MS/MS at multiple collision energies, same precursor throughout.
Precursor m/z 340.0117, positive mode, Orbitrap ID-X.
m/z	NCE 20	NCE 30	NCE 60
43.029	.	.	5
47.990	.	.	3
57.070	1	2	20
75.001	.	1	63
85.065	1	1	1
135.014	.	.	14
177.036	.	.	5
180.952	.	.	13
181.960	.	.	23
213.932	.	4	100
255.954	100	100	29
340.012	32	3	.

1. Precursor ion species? [M+H]+
2. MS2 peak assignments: 255.954 C8H7BrN3S+; 57.070 C4H9+
3. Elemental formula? C13H14BrN3OS
4. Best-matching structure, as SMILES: O=C(CC(C)C)Nc1nc(-c2ccc(Br)cc2)ns1
5. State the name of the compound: N-[3-(4-bromophenyl)-1,2,4-thiadiazol-5-yl]-3-methylbutanamide
